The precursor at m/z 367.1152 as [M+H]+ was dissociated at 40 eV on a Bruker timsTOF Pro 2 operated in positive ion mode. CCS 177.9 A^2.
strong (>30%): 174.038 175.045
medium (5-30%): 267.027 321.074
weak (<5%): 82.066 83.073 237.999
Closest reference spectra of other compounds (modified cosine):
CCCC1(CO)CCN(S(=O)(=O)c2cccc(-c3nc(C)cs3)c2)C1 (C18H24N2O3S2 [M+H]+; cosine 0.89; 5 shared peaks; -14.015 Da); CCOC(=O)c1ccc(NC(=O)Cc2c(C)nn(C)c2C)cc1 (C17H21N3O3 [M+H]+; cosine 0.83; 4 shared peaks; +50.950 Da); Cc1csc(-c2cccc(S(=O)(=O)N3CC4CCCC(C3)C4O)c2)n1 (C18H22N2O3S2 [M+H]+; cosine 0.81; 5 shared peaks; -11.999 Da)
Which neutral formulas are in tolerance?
C17H22N2O3S2 (+2.0 ppm), C10H11F5N10 (-2.5 ppm), C25H15FO2 (+6.3 ppm), C13H24ClN4O2PS (+9.0 ppm), C28H14O (+9.4 ppm); 130 CHNOPSFCl formulas within 10 ppm
Candidate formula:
C17H22N2O3S2
Structure, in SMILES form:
CCOC1CCCN(S(=O)(=O)c2cccc(-c3nc(C)cs3)c2)C1
